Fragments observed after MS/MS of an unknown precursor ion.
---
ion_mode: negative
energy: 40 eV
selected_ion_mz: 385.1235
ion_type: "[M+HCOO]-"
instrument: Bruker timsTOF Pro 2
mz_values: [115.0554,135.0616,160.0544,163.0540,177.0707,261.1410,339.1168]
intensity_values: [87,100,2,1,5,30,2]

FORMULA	C16H21FN2O3S
SMILES	CS(=O)(=O)N1CCCC(NC(=O)CC=Cc2ccccc2F)C1
